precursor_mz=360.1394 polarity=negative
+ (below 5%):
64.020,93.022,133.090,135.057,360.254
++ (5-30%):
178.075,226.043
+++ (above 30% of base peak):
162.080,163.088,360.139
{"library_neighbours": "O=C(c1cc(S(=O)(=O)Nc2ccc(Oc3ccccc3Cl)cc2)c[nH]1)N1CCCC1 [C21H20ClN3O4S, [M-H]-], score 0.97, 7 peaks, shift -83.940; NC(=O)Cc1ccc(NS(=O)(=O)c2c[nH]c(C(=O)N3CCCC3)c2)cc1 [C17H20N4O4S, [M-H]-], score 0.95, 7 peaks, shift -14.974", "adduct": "[M-H]-", "neutral_mass": "361.1460", "candidate_formulas": "C26H19NO (0.0 ppm), C18H23N3O3S (+1.8 ppm), C16H25F2N3S2 (+2.4 ppm); 77 CHNOPSFCl formulas within 10 ppm", "formula": "C18H23N3O3S", "smiles": "CC(C)c1ccc(NS(=O)(=O)c2c[nH]c(C(=O)N3CCCC3)c2)cc1", "instrument": "Bruker timsTOF Pro 2", "collision_energy": "stepped 20/40/60 eV", "ccs": "189.7"}
